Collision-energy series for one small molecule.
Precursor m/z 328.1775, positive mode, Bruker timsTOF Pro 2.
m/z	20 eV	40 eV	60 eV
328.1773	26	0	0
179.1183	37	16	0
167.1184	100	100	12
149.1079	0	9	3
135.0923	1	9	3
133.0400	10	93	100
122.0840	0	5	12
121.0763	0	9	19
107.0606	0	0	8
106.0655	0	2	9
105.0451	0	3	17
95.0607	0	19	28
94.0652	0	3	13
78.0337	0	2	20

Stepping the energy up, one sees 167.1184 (C9H15N2O+) lose its lead to 133.0400 (C7H5N2O+).
ADDUCT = [M+H]+
FRAGMENTS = 179.1183 C10H15N2O+, 167.1184 C9H15N2O+, 133.0400 C7H5N2O+, 122.0840 C7H10N2+, 121.0763 C7H9N2+, 105.0451 C6H5N2+, 95.0607 C5H7N2+, 94.0652 C6H8N+
FORMULA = C17H21N5O2
SMILES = Cn1nccc1C1OCCCC1CNC(=O)c1ccc(C#N)n1C
